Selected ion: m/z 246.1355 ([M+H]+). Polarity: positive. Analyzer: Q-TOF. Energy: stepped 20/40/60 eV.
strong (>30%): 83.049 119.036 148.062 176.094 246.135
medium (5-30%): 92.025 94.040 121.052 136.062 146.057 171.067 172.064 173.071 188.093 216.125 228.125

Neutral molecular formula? C12H15N5O
Predicted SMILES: C1OCC2C1C2Nc1ncnc2c1ncn2CC
